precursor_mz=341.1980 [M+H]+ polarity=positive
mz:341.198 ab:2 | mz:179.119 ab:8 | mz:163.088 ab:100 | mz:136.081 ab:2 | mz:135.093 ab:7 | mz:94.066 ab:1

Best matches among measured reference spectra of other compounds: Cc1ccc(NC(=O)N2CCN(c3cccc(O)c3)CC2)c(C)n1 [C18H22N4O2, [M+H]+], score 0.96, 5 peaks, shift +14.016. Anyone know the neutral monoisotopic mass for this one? 340.1899. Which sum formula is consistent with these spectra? C19H24N4O2. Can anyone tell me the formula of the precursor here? C19H25N4O2+. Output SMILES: Cc1cc(C)c(NC(=O)N2CCN(c3ccccc3O)CC2)c(C)n1. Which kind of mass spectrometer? Bruker timsTOF Pro 2. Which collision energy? stepped 20/40/60 eV. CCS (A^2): 191.8.
